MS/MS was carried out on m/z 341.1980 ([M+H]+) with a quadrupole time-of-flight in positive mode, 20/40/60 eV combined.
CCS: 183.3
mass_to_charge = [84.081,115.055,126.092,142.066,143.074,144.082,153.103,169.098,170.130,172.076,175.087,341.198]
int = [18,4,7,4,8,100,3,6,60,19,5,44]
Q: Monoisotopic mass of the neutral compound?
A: 340.1899
Q: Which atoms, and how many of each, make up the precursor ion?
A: C19H25N4O2+
Q: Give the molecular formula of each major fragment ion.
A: 172.076 C11H10NO+; 170.130 C8H16N3O+; 144.082 C10H10N+; 143.074 C10H9N+; 84.081 C5H10N+
Q: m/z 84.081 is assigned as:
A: C5H10N+
Q: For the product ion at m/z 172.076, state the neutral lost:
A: C8H15N3O
Q: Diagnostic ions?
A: 84.081 = tetrahydropyridinium (piperidine type)
Q: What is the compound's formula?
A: C19H24N4O2
Q: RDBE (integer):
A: 10
Q: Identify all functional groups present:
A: amide, urea, benzene ring, indole, piperidine
Q: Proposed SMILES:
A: Cc1ccc2c(CC(=O)N3CCC(N4CCNC4=O)CC3)c[nH]c2c1
